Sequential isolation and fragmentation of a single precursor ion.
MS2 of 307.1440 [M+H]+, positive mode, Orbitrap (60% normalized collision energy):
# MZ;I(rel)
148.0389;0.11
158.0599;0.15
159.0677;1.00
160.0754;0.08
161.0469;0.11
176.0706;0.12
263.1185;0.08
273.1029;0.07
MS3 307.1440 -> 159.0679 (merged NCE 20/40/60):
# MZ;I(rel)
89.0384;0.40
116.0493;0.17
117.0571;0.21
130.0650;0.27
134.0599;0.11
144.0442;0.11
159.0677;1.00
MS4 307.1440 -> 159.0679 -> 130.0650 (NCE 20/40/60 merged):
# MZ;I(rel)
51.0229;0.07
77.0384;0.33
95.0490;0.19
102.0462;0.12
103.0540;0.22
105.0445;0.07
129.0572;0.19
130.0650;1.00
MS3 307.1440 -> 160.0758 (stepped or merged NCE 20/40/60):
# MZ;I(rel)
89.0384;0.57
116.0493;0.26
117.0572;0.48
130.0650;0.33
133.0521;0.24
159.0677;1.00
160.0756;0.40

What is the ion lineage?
C19H19N2O2+ -(C9H10NO)-> C10H9NO+ -(CHO)-> C9H8N+
C19H19N2O2+ -(C9H9NO)-> C10H10NO+
FORMULA: C19H18N2O2
NAME: N-(2-ethylphenyl)-6-methoxyquinoline-4-carboxamide
SMILES: CCc1ccccc1NC(=O)c1ccnc2ccc(OC)cc12
